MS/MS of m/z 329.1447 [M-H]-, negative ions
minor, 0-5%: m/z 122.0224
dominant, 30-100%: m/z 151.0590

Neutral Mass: 330.1514
Candidate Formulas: C17H22N4OS (+1.6 ppm), C19H20F2N2O (-7.2 ppm), C9H21ClF2N8O (+7.5 ppm); 46 CHNOPSFCl formulas within 10 ppm
Formula: C17H22N4OS
Fragments: 151.0590 C9H11S-
Smiles: Cc1nnc2n1CC(NC(=O)c1cc3c(s1)CCCCC3)CC2
Instrument: Bruker timsTOF Pro 2
Collision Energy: 60 eV
Ccs: 191.0
